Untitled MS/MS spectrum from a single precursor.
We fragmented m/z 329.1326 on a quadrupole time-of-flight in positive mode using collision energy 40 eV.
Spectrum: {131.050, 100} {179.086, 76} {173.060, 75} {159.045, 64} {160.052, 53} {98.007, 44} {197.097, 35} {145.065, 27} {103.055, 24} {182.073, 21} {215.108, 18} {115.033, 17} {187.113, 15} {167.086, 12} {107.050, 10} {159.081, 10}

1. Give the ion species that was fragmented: [M+H]+
2. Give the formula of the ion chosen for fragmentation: C18H21N2O2S+
3. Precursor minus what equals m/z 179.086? C4H10N2O2S
4. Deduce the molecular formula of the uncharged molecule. C18H20N2O2S
5. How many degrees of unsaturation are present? 10
6. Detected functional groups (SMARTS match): amide; benzene ring; thiazole
7. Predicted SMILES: CC1(C)CC2(CC2C(=O)NCc2nccs2)c2ccccc2O1
